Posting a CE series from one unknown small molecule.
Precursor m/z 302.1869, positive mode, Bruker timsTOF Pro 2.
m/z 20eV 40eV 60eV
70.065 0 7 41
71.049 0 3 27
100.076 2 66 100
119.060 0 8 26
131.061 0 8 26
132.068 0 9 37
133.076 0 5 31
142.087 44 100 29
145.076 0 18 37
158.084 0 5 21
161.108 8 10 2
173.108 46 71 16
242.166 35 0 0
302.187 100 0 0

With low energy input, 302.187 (C17H24N3O2+) is the prominent product ion; with high energy input, 100.076 (C5H10NO+) is.
- Adduct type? [M+H]+
- Annotate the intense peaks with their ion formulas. 242.166 C15H20N3+, 173.108 C11H13N2+, 161.108 C10H13N2+, 158.084 C10H10N2+, 145.076 C9H9N2+, 142.087 C7H12NO2+, 133.076 C8H9N2+, 132.068 C8H8N2+
- What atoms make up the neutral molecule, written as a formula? C17H23N3O2
- Putative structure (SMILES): CCCn1c(CN2CCCC2CC(=O)O)nc2ccccc21
